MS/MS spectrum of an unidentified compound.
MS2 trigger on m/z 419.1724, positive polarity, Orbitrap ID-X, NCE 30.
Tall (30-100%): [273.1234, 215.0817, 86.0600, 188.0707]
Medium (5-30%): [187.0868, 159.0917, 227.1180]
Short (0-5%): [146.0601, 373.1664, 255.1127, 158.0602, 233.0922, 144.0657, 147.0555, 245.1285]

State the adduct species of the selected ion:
[M+H]+
What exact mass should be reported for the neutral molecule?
418.1641
Precursor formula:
C23H23N4O4+
Assign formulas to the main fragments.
273.1234 C15H17N2O3+, 227.1180 C14H15N2O+, 215.0817 C12H11N2O2+, 188.0707 C11H10NO2+, 187.0868 C11H11N2O+, 159.0917 C10H11N2+, 86.0600 C4H8NO+
Annotation, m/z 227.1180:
C14H15N2O+
Loss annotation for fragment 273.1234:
C8H6N2O
List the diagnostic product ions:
159.0917 = tryptophan immonium
Chemical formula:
C23H22N4O4
Anyone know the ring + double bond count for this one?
15
Superclass/class:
Carboxylic acids and derivatives
Functional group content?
carboxylic acid; amide; benzene ring; indole; pyrimidine
Structure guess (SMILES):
O=C(CCCn1cnc2ccccc2c1=O)NC(Cc1c[nH]c2ccccc12)C(=O)O
